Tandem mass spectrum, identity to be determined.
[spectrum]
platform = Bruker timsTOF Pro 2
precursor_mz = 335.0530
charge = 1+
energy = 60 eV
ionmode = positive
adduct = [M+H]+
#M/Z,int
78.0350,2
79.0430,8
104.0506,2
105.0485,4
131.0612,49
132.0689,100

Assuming [M+H]+, what neutral mass results? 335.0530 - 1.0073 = 334.0457 Da.
formula_candidates=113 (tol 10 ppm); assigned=C15H14N2O3S2; error=+3.4 ppm; rdbe=10
MS2 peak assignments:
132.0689 C8H8N2+, loss of C7H7O3S2
131.0612 C8H7N2+, loss of C7H8O3S2
Each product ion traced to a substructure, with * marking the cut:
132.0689 *Cc1cn2ccccc2n1
131.0612 *Cc1cn2ccccc2n1
Answer: C15H14N2O3S2, CS(=O)(=O)c1ccc(S(=O)Cc2cn3ccccc3n2)cc1
